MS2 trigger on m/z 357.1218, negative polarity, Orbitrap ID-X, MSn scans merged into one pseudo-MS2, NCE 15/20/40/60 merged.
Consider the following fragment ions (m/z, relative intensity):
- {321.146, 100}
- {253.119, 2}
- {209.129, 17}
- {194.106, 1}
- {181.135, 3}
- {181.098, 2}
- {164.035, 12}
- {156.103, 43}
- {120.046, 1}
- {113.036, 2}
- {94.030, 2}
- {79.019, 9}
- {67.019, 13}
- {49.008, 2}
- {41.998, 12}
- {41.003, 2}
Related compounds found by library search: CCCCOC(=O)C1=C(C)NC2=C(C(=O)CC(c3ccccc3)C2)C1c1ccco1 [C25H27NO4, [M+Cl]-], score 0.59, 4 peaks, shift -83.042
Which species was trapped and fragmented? [M+Cl]-
What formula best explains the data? C16H22N2O5
What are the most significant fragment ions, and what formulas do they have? 321.146 C16H21N2O5-, 209.129 C11H17N2O2-, 156.103 C8H14NO2-
Which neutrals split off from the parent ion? ClH (hydrogen chloride) to 321.146
In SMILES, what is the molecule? CC(NC(=O)c1ccco1)C(=O)N1CCCC(CCC(=O)O)C1
